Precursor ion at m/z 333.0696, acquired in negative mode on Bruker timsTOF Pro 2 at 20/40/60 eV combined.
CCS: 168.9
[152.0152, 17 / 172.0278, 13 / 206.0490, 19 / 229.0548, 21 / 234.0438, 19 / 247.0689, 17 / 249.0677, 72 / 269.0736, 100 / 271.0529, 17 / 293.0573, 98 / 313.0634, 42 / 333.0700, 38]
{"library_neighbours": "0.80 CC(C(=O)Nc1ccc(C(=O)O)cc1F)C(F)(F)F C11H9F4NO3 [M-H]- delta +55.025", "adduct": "[M-H]-", "candidate_formulas": "C18H16ClFO3 (-1.0 ppm), C16H12F2N2O4 (+1.1 ppm), C10H16FN6O2PS (-2.5 ppm), C12H19N2O5PS (+4.9 ppm); 101 CHNOPSFCl formulas within 10 ppm", "formula": "C16H12F2N2O4", "groups": "carboxylic acid, amide, benzene ring, aryl fluoride", "smiles": "c1c(C(=O)O)cccc1C(=O)Nc1cc(NC(C)=O)c(F)cc1F"}
